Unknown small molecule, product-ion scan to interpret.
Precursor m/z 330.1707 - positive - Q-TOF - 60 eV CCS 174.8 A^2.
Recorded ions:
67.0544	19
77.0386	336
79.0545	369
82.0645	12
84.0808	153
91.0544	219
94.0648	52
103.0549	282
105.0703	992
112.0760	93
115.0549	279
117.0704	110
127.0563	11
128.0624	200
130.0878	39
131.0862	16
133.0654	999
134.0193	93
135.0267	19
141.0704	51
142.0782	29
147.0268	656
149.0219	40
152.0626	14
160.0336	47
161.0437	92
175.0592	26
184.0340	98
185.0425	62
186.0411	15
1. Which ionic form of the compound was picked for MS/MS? [M+H]+
2. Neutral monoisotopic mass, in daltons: 329.1627
3. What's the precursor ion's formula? C19H24NO4+
4. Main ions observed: 133.0654 C9H9O+; 128.0624 C10H8+; 115.0549 C9H7+; 105.0703 C8H9+; 103.0549 C8H7+; 91.0544 C7H7+; 79.0545 C6H7+; 77.0386 C6H5+
5. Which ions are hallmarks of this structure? 91.0544 = benzyl/tropylium, 77.0386 = phenyl
6. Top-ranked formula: C19H23NO4
7. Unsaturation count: 9
8. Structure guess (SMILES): O=C(O)C1CC2CCCCC2N1C(=O)C1OCCc2ccccc21
